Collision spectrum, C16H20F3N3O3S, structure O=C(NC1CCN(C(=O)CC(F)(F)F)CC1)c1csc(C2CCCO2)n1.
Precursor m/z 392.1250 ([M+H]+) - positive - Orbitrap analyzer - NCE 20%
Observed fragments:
m/z 84.0807; 156 | 174.0725; 28 | 194.0787; 440 | 199.0534; 176 | 200.0375; 448 | 211.0536; 49 | 372.1182; 144 | 392.1245; 999.
